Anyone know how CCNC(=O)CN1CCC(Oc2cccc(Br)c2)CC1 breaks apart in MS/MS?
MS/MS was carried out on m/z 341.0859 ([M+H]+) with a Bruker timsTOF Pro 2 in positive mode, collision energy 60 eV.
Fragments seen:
>30% | 96.081	104.063	131.050	145.065	146.073
5-30% | 107.050	154.950
CCS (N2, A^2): 180.3
